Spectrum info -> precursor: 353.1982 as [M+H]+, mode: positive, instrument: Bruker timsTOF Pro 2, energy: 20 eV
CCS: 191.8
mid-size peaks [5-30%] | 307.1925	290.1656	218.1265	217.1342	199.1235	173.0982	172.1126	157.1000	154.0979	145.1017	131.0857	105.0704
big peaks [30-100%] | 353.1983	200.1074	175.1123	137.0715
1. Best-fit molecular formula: C20H24N4O2
2. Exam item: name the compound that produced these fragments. 3-[4-(4-methylphenyl)oxan-4-yl]-5-[5-(propan-2-yl)-1H-pyrazol-3-yl]-1,2,4-oxadiazole
3. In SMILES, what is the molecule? Cc1ccc(C2(c3noc(-c4cc(C(C)C)[nH]n4)n3)CCOCC2)cc1
